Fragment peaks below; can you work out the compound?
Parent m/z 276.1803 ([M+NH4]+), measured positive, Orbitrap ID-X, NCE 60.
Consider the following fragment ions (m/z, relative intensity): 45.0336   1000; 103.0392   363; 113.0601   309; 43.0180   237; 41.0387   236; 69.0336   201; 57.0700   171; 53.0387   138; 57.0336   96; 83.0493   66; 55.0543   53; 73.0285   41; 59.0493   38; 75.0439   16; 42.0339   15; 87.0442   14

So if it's [M+NH4]+, the molecule itself is 276.1803 - 18.0338 = 258.1465 Da.
Formula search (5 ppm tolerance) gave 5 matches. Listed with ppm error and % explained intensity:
C7H15FN10 -0.2 ppm, 21%
C13H22O5 -1.0 ppm, 100%
C9H18F4N4 -1.1 ppm, 6%
C14H23FOS +4.3 ppm, 75%
C14H26S2 -4.3 ppm, 21%
In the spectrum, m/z 103.0392 is attributed to C4H7O3+ from C13H22O5, which C14H23FOS cannot reproduce.
Scoring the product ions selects C13H22O5 (mass error -1.0 ppm, RDBE 3).
Going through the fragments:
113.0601 C6H9O2+, loss of C7H17NO3
103.0392 C4H7O3+, loss of C9H19NO2
45.0336 C2H5O+, loss of C11H21NO4
43.0180 C2H3O+, loss of C11H23NO4
41.0387 C3H5+, loss of C10H21NO5
Output: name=PROPARGYL-PEG2-CH2CO2TBU; formula=C13H22O5; smiles=C#CCOCCOCCOCC(=O)OC(C)(C)C
